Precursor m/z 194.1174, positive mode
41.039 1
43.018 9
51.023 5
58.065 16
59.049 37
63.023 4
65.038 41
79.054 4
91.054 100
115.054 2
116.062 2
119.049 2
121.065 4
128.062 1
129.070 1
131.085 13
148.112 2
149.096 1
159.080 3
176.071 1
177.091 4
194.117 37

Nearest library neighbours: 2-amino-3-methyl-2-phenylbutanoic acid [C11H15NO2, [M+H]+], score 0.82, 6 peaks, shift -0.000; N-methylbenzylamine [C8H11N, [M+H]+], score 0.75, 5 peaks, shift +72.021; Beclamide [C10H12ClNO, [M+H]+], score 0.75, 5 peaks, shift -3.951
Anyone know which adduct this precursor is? [M+H]+
What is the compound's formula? C11H15NO2
SMILES: CC(C)(C(=O)O)C(N)c1ccccc1
What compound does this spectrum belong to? 3-amino-2,2-dimethyl-3-phenylpropanoic acid
MS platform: Orbitrap ID-X, MSn scans merged into one pseudo-MS2
CE: NCE 15/20/40/60 merged
